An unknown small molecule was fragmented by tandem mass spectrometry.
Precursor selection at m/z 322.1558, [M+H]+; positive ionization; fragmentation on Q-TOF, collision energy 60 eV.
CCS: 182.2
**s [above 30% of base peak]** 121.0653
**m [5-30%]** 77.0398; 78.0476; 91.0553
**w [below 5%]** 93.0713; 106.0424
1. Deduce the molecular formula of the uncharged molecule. C19H19N3O2
2. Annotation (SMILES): COc1ccc(CNc2nccn(-c3cccc(C)c3)c2=O)cc1
